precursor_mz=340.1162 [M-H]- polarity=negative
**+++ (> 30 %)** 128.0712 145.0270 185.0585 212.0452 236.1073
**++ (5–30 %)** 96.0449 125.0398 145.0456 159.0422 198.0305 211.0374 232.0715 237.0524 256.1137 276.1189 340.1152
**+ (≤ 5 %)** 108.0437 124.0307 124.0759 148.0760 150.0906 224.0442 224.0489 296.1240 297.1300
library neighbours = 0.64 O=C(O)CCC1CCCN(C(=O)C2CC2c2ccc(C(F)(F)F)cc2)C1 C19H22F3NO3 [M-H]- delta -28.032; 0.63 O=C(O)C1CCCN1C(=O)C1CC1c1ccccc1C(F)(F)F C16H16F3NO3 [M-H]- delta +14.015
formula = C17H18F3NO3
precursor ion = C17H17F3NO3-
fragments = 236.1073 C16H14NO-; 212.0452 C11H7F3O-; 185.0585 C10H8F3-
rdbe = 8
name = 1-{2-[3-(trifluoromethyl)phenyl]cyclopropanecarbonyl}piperidine-4-carboxylic acid
smiles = O=C(O)C1CCN(C(=O)C2CC2c2cccc(C(F)(F)F)c2)CC1
instrument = Bruker timsTOF Pro 2
collision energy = 40 eV
ccs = 195.0
